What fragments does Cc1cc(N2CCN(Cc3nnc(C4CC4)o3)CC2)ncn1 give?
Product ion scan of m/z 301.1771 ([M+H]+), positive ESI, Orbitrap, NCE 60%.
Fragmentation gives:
56.049|6 / 80.049|3 / 82.065|17 / 83.060|3 / 93.045|3 /
95.060|3 / 109.076|19 / 110.071|6 / 121.076|3 / 122.071|8 /
134.071|5 / 136.087|100 / 148.087|4 / 160.087|3 / 162.103|86 /
191.129|8
